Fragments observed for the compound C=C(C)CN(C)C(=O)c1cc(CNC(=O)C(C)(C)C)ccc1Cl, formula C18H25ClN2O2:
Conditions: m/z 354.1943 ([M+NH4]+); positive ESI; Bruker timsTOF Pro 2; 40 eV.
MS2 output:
+++ >30%: 252.079
++ 5-30%: 168.022 175.151
+ <5%: 141.011
CCS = 266.6
